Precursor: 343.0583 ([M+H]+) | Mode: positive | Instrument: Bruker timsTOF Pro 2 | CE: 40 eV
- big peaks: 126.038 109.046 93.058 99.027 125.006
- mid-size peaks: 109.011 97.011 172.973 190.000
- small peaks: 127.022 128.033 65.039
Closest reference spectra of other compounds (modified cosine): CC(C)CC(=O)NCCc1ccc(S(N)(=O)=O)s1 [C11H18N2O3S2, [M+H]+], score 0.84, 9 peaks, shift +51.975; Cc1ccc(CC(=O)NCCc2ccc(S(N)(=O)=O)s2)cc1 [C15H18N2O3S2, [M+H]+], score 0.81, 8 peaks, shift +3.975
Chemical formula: C14H15FN2O3S2
Please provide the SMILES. NS(=O)(=O)c1ccc(CCNC(=O)Cc2cccc(F)c2)s1
